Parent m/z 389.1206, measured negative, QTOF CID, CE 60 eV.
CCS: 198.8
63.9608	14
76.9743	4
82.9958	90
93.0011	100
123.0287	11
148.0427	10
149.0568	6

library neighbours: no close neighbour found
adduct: [M+HCOO]-
formula: C15H24N2O3S2
fragments: 148.0427 C5H10NO2S-; 93.0011 C2H5O2S-; 82.9958 C4H3S-; 63.9608 O2S-
smiles: C1(S(=O)(=O)CC)CCN(C(=O)NC(CC)c2cccs2)CC1
name: 4-(ethanesulfonyl)-N-[1-(thiophen-2-yl)propyl]piperidine-1-carboxamide
